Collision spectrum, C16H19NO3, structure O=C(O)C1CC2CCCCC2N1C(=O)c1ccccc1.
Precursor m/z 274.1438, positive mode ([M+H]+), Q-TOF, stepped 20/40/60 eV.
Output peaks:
77.0386 : 56.2% C6H5+
81.0697 : 2.3% C6H9+
105.0338 : 100.0% C7H5O+
124.1125 : 23.2% C8H14N+
228.1390 : 16.5% C15H18NO+
274.1443 : 10.7% C16H20NO3+
CCS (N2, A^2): 160.0
